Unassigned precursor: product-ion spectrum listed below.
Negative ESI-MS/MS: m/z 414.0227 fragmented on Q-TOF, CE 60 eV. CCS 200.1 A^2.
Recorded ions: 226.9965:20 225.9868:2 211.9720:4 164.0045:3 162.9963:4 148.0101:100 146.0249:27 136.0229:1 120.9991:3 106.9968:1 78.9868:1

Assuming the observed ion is [M-H]-, M is 414.0227 + 1.0073 = 415.0300 Da.
formula_candidates=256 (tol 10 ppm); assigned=C18H13N3O5S2; error=+0.8 ppm; rdbe=14
Identify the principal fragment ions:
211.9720 C7H4N2O2S2-, loss of C11H8NO3
148.0101 C7H4N2S-, loss of C11H8NO5S
146.0249 C8H4NO2-, loss of C10H8N2O3S2
Result: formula C18H13N3O5S2, SMILES CS(=O)(=O)c1ccc2nc(NC(=O)CN3C(=O)c4ccccc4C3=O)sc2c1
